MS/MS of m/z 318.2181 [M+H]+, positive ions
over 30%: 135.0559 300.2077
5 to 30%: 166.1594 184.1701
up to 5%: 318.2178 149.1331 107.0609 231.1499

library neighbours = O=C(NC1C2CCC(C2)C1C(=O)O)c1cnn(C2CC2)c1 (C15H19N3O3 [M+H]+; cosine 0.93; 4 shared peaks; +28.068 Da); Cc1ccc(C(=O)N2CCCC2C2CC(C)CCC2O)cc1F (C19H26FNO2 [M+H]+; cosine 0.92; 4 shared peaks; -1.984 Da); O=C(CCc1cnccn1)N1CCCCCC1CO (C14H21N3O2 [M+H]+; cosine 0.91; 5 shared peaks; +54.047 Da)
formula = C18H27N3O2
smiles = CC1(O)CCCCC1C1CCCN1C(=O)CCc1ccncn1
instrument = Bruker timsTOF Pro 2
collision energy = 20 eV
ccs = 177.6
